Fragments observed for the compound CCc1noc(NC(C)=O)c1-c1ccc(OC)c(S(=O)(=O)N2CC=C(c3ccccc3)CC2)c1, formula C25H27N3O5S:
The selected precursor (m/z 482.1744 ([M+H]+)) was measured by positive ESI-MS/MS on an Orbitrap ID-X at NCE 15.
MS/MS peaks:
Large [> 30 %]:
143.0852 [C11H11+] 341.0794 352.0956 [C15H18N3O5S+]
Medium [5–30 %]:
293.0590 [C13H13N2O4S+] 297.0538 [C12H13N2O5S+] 340.0957 [C14H18N3O5S+] 423.1366 [C23H23N2O4S+] 482.1728 [C25H28N3O5S+]
